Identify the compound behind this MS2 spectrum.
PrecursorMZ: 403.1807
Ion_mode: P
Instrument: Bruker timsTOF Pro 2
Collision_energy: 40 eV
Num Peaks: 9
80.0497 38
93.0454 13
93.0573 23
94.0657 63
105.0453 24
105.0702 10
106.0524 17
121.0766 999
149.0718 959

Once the [M+H]+ adduct is accounted for, M = 403.1807 - 1.0073 = 402.1734 Da.
Q: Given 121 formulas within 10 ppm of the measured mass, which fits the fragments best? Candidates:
C28H22N2O +0.5 ppm, 100%
C20H26N4O3S +2.1 ppm, 100%
C12H22N10O6 +2.6 ppm, 100%
The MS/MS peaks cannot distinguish C20H26N4O3S from C28H22N2O. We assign C20H26N4O3S (+2.1 ppm error, RDBE 10).
Subformula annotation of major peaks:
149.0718 C8H9N2O+, loss of C12H18N2O2S
121.0766 C7H9N2+, loss of C13H18N2O3S
80.0497 C5H6N+, loss of C15H21N3O3S
Which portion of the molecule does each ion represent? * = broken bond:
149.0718 *C(=O)c1cnn(C)c1C1CC1
121.0766 *c1cnn(C)c1C1CC1
The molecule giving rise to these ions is Cc1ccc(C)c(S(=O)(=O)N2CCN(C(=O)c3cnn(C)c3C3CC3)CC2)c1 (C20H26N4O3S).
